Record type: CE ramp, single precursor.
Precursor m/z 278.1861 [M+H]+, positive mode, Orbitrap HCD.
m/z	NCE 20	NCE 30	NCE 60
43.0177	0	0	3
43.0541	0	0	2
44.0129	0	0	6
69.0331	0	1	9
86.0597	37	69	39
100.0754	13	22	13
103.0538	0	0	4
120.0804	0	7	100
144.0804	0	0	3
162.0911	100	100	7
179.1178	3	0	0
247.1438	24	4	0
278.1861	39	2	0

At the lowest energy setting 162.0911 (C10H12NO+) is the base peak; at the highest, 120.0804 (C8H10N+) is.
Identify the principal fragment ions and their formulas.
247.1438 C14H19N2O2+; 162.0911 C10H12NO+; 120.0804 C8H10N+; 100.0754 C5H10NO+; 86.0597 C4H8NO+
Formula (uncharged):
C15H23N3O2
Structural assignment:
CNCCCC(=O)NC(C)c1cccc(NC(C)=O)c1
